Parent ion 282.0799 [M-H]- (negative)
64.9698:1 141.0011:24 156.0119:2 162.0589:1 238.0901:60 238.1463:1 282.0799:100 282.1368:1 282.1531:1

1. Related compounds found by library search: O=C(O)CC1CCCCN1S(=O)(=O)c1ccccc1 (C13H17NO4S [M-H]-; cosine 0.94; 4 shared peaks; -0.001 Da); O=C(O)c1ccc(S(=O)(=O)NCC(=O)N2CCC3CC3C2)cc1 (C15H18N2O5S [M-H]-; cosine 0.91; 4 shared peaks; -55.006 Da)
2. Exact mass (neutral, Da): 283.0878
3. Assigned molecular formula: C13H17NO4S
4. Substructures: carboxylic acid; sulfonamide; benzene ring; piperidine
5. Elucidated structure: O=C(O)CC1CCCN(S(=O)(=O)c2ccccc2)C1
6. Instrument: Orbitrap ID-X
7. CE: NCE 20%
